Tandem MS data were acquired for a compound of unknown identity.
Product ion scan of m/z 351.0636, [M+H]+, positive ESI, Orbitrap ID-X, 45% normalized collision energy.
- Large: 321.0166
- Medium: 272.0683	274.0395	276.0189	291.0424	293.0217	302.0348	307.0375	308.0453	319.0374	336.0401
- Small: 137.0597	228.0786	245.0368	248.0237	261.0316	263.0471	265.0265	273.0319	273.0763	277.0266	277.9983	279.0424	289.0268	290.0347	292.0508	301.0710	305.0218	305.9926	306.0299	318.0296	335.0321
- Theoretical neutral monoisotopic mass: 350.0557
- Precursor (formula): C17H16ClO6+
- Give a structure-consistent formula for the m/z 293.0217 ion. C14H10ClO5+
- Characteristic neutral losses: CH3 (a methyl radical) to 336.0401
- What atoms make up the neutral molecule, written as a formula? C17H15ClO6
- What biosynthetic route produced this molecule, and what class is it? Polyketides; Aromatic polyketides; Griseofulvins
- SMILES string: COC1=CC(=O)C=C(C)C12Oc1c(Cl)c(OC)cc(OC)c1C2=O
- Proper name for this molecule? Dehydrogriseofulvin
- Known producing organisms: Penicillium concentricum
